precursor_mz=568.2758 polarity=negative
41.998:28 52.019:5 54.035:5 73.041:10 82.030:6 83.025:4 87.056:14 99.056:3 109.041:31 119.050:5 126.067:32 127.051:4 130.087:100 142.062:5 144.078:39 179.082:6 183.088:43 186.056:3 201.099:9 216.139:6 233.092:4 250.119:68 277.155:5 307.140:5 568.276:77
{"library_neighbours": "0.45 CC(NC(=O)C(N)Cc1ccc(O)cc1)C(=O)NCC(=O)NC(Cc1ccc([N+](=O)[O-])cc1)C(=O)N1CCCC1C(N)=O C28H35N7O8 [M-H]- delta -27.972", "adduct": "[M-H]-", "formula": "C29H39N5O7", "fragments": "250.119 C12H16N3O3-; 183.088 C7H11N4O2-; 144.078 C5H10N3O2-; 130.087 C6H12NO2-; 126.067 C5H8N3O-", "diagnostic_ions": "41.998 = cyanate", "smiles": "CC(C)CC(NC(=O)C(Cc1ccccc1)NC(=O)CNC(=O)C(C)NC(=O)C(N)Cc1ccc(O)cc1)C(=O)O", "name": "DADLE", "instrument": "Orbitrap ID-X, MSn scans merged into one pseudo-MS2", "collision_energy": "merged NCE 20/40/45/60"}
